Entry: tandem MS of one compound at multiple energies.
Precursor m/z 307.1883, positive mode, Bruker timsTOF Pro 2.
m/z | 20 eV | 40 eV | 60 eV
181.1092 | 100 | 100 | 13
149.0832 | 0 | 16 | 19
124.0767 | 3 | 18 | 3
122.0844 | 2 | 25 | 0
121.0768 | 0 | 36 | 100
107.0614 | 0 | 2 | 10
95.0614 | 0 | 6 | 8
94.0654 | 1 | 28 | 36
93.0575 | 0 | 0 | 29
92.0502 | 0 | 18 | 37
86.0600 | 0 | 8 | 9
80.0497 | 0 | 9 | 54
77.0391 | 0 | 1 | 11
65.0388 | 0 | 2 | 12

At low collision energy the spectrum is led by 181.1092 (C8H13N4O+); at high energy, 121.0768 (C7H9N2+) takes over.
1. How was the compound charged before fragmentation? [M+H]+
2. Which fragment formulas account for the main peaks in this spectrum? 181.1092 C8H13N4O+; 149.0832 C7H9N4+; 124.0767 C7H10NO+; 122.0844 C7H10N2+; 121.0768 C7H9N2+; 107.0614 C6H7N2+; 94.0654 C6H8N+; 93.0575 C6H7N+
3. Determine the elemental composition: C14H22N6O2
4. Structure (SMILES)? COC1CN(Cc2nc(CC(C)C)no2)CC1c1c[nH]nn1
5. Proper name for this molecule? 5-{[(3S,4S)-3-methoxy-4-(1H-1,2,3-triazol-4-yl)pyrrolidin-1-yl]methyl}-3-(2-methylpropyl)-1,2,4-oxadiazole
